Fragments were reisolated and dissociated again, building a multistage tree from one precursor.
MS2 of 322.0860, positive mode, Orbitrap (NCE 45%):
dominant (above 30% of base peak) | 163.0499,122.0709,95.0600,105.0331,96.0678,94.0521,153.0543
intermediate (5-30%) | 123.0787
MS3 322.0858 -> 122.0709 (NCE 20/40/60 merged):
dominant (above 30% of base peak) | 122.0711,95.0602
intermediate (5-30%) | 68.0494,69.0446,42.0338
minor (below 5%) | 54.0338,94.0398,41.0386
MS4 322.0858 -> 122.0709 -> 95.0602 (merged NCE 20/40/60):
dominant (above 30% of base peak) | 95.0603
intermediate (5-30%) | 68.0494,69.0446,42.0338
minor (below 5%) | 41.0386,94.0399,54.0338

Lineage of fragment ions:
C14H16N3O4S+ -(C8H8O4S)-> C6H8N3+ -(CHN)-> C5H7N2+
{"adduct": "[M+H]+", "formula": "C14H15N3O4S", "smiles": "C1CN(S(=O)(=O)c2ccc(C(=O)OC)cc2)Cc2ccnn21"}
